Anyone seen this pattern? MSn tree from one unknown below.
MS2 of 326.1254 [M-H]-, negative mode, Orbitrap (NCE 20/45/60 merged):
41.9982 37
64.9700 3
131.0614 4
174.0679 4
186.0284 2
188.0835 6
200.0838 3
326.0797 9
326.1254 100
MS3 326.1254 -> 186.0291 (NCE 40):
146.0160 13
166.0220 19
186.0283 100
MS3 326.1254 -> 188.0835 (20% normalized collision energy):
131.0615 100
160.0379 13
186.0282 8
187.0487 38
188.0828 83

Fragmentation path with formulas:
C16H16N5O3- -(C6H6N2O2)-> C10H10N3O-
{"formula": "C16H17N5O3", "smiles": "CN1C(=O)NC2(CCN(C(=O)c3ccc4c(c3)ncn4C)C2)C1=O"}
